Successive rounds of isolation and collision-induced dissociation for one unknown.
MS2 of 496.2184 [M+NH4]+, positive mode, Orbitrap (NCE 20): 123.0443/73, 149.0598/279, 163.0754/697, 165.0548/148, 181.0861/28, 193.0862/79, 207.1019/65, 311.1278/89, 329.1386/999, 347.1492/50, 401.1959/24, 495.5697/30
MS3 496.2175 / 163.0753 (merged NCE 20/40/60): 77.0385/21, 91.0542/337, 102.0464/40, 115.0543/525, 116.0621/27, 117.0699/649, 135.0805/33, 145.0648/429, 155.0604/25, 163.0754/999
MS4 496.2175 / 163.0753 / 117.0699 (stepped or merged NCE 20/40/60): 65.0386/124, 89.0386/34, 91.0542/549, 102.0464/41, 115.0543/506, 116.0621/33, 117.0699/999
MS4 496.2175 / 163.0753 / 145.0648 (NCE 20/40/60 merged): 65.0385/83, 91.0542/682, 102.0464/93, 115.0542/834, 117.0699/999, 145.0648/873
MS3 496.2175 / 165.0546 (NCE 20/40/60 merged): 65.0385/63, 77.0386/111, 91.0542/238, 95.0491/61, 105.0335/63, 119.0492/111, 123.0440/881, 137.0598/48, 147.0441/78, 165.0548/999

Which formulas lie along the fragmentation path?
C24H34NO10+, minus C14H23NO8 gives C10H11O2+, minus CH2O2 gives C9H9+
C24H34NO10+, minus C14H23NO8 gives C10H11O2+, minus H2O gives C10H9O+
C24H34NO10+, minus C15H25NO7 gives C9H9O3+
Formula: C24H30O10
Class: Linear diarylheptanoids
Name: Oregonin
Smiles: O=C(CCc1ccc(O)c(O)c1)CC(CCc1ccc(O)c(O)c1)OC1OCC(O)C(O)C1O
Reported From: Alnus hirsuta, Alnus japonica, Alnus serrulatoides, Alnus rubra, among others
